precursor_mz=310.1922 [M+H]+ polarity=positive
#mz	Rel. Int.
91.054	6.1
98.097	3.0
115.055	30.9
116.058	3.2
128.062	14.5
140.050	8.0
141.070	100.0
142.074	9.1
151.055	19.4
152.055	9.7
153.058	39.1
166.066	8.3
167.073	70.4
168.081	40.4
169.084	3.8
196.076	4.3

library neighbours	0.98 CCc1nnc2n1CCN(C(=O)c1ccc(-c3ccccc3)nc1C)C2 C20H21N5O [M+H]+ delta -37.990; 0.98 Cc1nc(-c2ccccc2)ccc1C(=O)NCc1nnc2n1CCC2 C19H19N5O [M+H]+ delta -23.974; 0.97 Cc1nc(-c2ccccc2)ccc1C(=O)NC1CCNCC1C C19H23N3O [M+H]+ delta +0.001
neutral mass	309.1841
candidate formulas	C19H23N3O (+2.6 ppm), C9H24FN9S (-3.3 ppm), C15H29ClFNO2 (-7.0 ppm), C16H27N3OS (-8.3 ppm); 15 CHNOPSFCl formulas within 10 ppm
formula	C19H23N3O
smiles	Cc1nc(-c2ccccc2)ccc1C(=O)NC1CNCCC1C
instrument	Bruker timsTOF Pro 2
collision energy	60 eV
ccs	184.6
